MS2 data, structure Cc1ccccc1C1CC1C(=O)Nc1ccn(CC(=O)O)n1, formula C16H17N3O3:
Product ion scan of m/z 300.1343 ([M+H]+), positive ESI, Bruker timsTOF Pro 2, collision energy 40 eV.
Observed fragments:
> pico 91.0547 intens. 0.18
> pico 96.0559 intens. 1.00
> pico 115.0547 intens. 0.14
> pico 116.0617 intens. 0.09
> pico 122.0350 intens. 0.20
> pico 129.0701 intens. 0.15
> pico 131.0859 intens. 0.56
> pico 134.0715 intens. 0.07
> pico 141.0700 intens. 0.51
> pico 142.0617 intens. 0.20
> pico 144.0576 intens. 0.44
> pico 156.0814 intens. 0.08
> pico 159.0814 intens. 0.17
> pico 195.0910 intens. 0.08
> pico 209.1080 intens. 0.09
> pico 220.0874 intens. 0.07
> pico 221.0952 intens. 0.09
> pico 222.1030 intens. 0.13
> pico 223.1100 intens. 0.12
> pico 236.1191 intens. 0.08
CCS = 176.3
